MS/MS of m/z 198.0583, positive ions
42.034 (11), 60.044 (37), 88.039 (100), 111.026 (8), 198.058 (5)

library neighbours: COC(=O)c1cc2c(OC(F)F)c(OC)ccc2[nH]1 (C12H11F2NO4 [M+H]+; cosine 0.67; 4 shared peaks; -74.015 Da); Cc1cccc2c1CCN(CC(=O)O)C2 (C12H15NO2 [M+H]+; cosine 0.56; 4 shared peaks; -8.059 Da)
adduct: [M+H]+
formula: C9H11NO2S
smiles: O=C(O)CN1CCc2sccc2C1
instrument: Orbitrap ID-X
collision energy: NCE 30%
